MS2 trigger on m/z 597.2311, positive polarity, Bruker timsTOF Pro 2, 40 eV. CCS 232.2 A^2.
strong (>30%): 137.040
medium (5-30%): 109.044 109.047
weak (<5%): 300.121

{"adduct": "[2M+H]+", "neutral_mass": "298.1118", "formula": "C17H15FN2O2", "fragments": "137.040 C8H6FO+, 109.044 C7H6F+", "diagnostic_ions": "109.044 = fluorobenzyl", "smiles": "Cc1cc(F)ccc1C(=O)N1CCNC(=O)c2ccccc21"}
